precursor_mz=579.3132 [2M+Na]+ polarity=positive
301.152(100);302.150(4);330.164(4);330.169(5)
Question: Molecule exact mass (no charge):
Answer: 278.1630
Question: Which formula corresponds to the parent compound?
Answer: C15H22N2O3
Question: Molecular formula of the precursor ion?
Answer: C30H44N4NaO6+
Question: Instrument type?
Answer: Bruker timsTOF Pro 2
Question: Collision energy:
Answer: 20 eV
